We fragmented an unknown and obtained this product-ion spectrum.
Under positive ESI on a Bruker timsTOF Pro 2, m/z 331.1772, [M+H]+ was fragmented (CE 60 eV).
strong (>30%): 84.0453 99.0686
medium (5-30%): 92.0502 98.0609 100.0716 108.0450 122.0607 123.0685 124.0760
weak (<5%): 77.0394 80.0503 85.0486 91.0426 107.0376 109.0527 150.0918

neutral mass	330.1692
precursor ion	C17H23N4O3+
fragments	124.0760 C7H10NO+, 122.0607 C7H8NO+, 98.0609 C5H8NO+, 92.0502 C6H6N+, 84.0453 C4H6NO+
formula	C17H22N4O3
rdbe	9
groups	methoxy, tertiary amine, pyridine, morpholine
smiles	COc1cccc(CN2CCOC(C)C2c2nc(C3CC3)no2)n1
